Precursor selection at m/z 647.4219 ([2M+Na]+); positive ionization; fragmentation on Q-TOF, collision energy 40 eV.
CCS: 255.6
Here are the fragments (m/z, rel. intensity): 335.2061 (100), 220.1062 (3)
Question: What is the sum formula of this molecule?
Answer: C15H28N4O3
Question: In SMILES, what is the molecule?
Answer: CN1CCN(C(=O)CCNC(=O)N2CCCC(CO)C2)CC1
Question: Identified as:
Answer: 3-(hydroxymethyl)-N-[3-(4-methylpiperazin-1-yl)-3-oxopropyl]piperidine-1-carboxamide
